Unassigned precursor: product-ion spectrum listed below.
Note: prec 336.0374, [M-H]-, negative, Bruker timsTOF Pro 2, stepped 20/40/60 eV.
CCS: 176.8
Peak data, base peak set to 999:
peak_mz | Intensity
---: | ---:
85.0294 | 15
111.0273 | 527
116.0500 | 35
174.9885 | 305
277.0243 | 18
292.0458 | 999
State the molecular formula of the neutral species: C15H15NO4S2. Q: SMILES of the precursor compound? CCc1ccc(S(=O)(=O)N2CC(C(=O)O)c3ccccc32)s1. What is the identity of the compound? 1-[(5-ethylthiophen-2-yl)sulfonyl]-2,3-dihydro-1H-indole-3-carboxylic acid.
